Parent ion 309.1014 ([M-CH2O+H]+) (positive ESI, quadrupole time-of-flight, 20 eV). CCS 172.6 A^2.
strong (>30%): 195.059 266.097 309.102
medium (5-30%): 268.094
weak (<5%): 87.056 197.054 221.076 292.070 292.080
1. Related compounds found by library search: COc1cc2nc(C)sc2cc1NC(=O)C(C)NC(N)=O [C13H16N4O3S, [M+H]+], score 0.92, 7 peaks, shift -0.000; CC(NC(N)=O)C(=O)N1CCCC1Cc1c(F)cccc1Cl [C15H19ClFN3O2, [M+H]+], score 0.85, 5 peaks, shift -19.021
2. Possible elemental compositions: C8H21Cl2FN6O3 (+3.2 ppm), C16H19ClN2O4 (+4.0 ppm), C13H20ClF5O2 (-7.4 ppm), C11H19ClF4N2O3 (+7.9 ppm), C13H19FO9 (+10.0 ppm); 82 CHNOPSFCl formulas within 10 ppm
3. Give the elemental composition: C16H19ClN2O4
4. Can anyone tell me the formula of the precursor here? C15H18ClN2O3+
5. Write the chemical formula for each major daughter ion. 266.097 C14H17ClNO2+
6. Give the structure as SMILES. NC(=O)C1CCN(C(=O)Cc2cc(Cl)c3c(c2)OCCCO3)C1
